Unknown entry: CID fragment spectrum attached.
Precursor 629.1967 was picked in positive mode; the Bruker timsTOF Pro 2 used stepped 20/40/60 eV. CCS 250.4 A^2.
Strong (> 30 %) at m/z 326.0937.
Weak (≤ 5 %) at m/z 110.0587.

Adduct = [2M+Na]+
Formula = C15H17N3O2S
Groups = alcohol, urea, benzene ring, pyrrolidine, thiazole
Smiles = O=C(Nc1ncc(Cc2ccccc2)s1)N1CCC(O)C1
Name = (3S)-N-(5-benzyl-1,3-thiazol-2-yl)-3-hydroxypyrrolidine-1-carboxamide
